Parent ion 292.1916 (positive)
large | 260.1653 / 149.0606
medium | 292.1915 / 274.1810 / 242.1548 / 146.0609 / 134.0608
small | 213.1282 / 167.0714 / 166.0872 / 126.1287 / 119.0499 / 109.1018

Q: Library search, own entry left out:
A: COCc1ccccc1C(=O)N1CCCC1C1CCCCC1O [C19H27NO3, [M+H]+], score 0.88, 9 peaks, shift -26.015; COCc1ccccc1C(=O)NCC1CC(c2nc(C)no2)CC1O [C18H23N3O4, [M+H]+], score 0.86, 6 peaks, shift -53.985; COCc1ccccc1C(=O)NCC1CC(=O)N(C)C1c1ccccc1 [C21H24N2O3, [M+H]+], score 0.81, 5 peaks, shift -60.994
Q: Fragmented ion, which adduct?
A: [M+H]+
Q: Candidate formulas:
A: C10H25N7OS (+0.7 ppm), C14H26FNO4 (-0.9 ppm), C17H25NO3 (+3.0 ppm), C10H22FN7O2 (+8.3 ppm); 10 CHNOPSFCl formulas within 10 ppm
Q: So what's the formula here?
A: C17H25NO3
Q: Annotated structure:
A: COCc1ccccc1C(=O)NCC1(C)CCCCC1O
Q: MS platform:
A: Bruker timsTOF Pro 2
Q: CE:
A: 20 eV
Q: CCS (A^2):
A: 170.3
